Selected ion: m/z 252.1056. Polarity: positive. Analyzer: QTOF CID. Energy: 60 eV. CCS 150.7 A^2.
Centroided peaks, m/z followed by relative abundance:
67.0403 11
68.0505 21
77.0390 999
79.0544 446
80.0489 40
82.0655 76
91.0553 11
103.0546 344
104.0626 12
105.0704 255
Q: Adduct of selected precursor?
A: [M+H-NH3]+
Q: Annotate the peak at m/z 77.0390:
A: C6H5+
Q: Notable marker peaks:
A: 77.0390 = phenyl
Q: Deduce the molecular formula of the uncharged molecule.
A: C13H20N2O2S
Q: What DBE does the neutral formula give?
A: 5
Q: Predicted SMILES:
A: Cc1ccc(S(=O)(=O)N2CCC(N)CC2)c(C)c1
